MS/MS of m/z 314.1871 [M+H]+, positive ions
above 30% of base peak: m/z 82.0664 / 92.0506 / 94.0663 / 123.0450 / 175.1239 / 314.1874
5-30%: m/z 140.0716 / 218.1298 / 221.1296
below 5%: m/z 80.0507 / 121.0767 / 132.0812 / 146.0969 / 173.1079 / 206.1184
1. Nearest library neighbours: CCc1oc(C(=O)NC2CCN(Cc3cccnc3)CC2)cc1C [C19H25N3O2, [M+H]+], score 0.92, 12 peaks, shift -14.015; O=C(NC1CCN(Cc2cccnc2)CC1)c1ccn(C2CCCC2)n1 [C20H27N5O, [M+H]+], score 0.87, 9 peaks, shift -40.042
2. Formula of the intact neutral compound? C18H23N3O2
3. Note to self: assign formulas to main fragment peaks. 221.1296 C12H17N2O2+; 218.1298 C12H16N3O+; 175.1239 C11H15N2+; 140.0716 C7H10NO2+; 123.0450 C7H7O2+; 94.0663 C6H8N+; 92.0506 C6H6N+; 82.0664 C5H8N+
4. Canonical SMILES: Cc1cc(C)c(C(=O)NC2CCN(Cc3cccnc3)CC2)o1
5. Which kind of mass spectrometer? Bruker timsTOF Pro 2
6. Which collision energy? stepped 20/40/60 eV
7. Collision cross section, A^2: 177.7
